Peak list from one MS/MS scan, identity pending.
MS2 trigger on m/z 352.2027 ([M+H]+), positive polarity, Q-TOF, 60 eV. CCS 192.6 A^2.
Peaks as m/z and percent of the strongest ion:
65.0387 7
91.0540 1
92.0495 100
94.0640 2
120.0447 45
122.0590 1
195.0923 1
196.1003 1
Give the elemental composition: C21H25N3O2. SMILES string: Cc1ccc(N(CC(=O)N2CCCCC2)C(=O)c2ccc(C)nc2)cc1. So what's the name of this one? 6-methyl-N-(4-methylphenyl)-N-[2-oxo-2-(piperidin-1-yl)ethyl]pyridine-3-carboxamide.
